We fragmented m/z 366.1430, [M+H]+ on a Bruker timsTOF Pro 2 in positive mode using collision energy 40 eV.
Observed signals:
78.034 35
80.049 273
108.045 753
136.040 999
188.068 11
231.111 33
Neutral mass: 365.1351. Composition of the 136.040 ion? C7H6NO2+. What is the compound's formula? C18H18F3N3O2. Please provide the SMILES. c1cccn(CC(=O)N2CCN(c3cccc(C(F)(F)F)c3)CC2)c1=O.
